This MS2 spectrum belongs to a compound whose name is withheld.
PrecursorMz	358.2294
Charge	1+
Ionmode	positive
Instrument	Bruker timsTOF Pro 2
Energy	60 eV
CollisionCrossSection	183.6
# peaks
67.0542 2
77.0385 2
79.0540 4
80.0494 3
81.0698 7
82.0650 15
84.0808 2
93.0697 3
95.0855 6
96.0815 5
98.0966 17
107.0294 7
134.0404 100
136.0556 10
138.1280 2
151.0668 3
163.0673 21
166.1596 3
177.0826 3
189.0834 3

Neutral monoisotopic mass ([M+H]+): 358.2294 - 1.0073 = 357.2221 Da
Formula: C21H28FN3O, +1.4 ppm, RDBE 9 (one of 27 candidates at 10 ppm).
Going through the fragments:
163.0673 C9H8FN2+, loss of C12H21NO
136.0556 C8H7FN+, loss of C13H22N2O
134.0404 C8H5FN+, loss of C13H24N2O
107.0294 C7H4F+, loss of C14H25N3O
98.0966 C6H12N+, loss of C15H17FN2O
82.0650 C5H8N+, loss of C16H21FN2O
81.0698 C6H9+, loss of C15H20FN3O
Output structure CC(=O)N1CCCCCC1C1CCN(Cc2cc(F)ccc2C#N)CC1, formula C21H28FN3O.
